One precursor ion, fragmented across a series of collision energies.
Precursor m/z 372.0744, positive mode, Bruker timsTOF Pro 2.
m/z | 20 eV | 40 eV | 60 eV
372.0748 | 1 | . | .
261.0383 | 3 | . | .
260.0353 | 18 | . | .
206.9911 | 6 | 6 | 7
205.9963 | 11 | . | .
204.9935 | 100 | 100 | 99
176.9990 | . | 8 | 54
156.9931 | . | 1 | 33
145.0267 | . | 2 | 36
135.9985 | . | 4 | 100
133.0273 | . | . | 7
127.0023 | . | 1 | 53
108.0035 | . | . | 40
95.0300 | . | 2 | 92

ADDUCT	[M+H]+
FRAGMENTS	260.0353 C11H9F3NOS+, 204.9935 C8H4F3OS+, 176.9990 C7H4F3S+
FORMULA	C14H12F3N5O2S
SMILES	NC(=O)c1cn(C2CN(C(=O)c3ccc(SC(F)(F)F)cc3)C2)nn1
